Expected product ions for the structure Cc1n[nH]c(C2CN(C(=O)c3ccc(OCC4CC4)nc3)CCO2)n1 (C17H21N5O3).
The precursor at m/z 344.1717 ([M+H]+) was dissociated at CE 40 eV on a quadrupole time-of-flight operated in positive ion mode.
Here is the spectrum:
MZ=81.0448|INT=10 "C4H5N2+"
MZ=94.0289|INT=6 "C5H4NO+"
MZ=122.0241|INT=100 "C6H4NO2+"
MZ=126.0668|INT=4 "C5H8N3O+"
MZ=169.1090|INT=20 "C7H13N4O+"
MZ=176.0712|INT=13 "C10H10NO2+"
